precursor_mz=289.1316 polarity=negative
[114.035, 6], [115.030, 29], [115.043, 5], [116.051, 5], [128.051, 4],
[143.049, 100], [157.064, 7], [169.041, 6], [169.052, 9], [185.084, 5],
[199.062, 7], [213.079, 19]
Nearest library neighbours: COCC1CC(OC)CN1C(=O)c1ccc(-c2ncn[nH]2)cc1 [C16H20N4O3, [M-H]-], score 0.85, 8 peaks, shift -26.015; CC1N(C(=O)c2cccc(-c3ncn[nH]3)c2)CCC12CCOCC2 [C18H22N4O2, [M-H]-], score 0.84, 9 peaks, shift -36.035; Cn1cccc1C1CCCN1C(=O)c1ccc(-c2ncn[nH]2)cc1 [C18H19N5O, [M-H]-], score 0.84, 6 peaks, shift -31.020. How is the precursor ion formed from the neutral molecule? [M-H]-. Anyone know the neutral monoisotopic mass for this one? 290.1379. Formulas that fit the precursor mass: C14H18N4O3 (+3.4 ppm), C11H22ClF3N2O (+5.5 ppm), C9H19ClN8O (+6.3 ppm), C8H19N8O2P (+7.0 ppm); 20 CHNOPSFCl formulas within 10 ppm. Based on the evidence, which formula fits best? C14H18N4O3. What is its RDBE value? 8. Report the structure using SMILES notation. COCC(O)CN(C)C(=O)c1ccc(-c2ncn[nH]2)cc1. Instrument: Bruker timsTOF Pro 2. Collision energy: 60 eV. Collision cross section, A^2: 176.1.
